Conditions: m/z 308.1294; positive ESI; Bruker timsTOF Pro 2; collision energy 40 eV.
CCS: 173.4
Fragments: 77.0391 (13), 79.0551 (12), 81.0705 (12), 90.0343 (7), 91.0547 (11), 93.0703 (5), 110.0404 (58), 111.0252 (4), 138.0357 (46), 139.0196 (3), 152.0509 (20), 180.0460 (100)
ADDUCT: [M+H]+
FORMULA: C16H18FNO4
NAME: 1-(oxolan-3-yl)cyclopropyl 3-acetamido-4-fluorobenzoate
SMILES: CC(=O)Nc1cc(C(=O)OC2(C3CCOC3)CC2)ccc1F
